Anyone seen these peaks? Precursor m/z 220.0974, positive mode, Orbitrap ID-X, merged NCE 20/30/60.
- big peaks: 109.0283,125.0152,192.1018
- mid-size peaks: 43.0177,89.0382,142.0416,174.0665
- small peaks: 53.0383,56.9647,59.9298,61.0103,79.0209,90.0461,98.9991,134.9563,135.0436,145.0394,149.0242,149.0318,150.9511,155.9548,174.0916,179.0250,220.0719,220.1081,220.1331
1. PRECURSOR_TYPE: [M+H-H2O]+
2. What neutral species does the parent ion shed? CO (carbon monoxide) to 192.1018
3. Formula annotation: C12H15NO4
4. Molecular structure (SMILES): Cc1occc1C(=O)NC1(C(=O)O)CCCC1
